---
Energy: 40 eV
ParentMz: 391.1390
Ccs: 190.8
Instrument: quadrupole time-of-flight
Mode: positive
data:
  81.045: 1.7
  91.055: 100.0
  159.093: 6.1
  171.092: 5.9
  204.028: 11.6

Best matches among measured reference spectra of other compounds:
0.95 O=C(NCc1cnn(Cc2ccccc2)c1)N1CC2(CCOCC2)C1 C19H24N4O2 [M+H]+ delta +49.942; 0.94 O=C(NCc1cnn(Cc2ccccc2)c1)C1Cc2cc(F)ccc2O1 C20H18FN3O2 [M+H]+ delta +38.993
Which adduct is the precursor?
[M+H]+
Molecular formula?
C19H17F3N4O2
Which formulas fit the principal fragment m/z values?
204.028 C8H5F3NO2+; 91.055 C7H7+
Library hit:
N-[(1-benzyl-1H-pyrazol-4-yl)methyl]-2-(2,2,2-trifluoroethoxy)pyridine-3-carboxamide
Elucidated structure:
c1cccc(Cn2cc(CNC(=O)c3cccnc3OCC(F)(F)F)cn2)c1
